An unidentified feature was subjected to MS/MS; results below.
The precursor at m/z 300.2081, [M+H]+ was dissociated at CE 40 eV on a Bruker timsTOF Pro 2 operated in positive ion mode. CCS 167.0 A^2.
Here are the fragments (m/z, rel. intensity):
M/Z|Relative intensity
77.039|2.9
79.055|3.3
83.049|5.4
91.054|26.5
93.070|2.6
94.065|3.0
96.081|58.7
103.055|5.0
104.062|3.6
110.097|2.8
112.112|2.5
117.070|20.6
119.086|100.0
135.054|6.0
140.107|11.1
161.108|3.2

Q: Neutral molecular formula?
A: C18H25N3O
Q: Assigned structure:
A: CCc1ccccc1Cc1noc(CC2CCN(C)CC2)n1
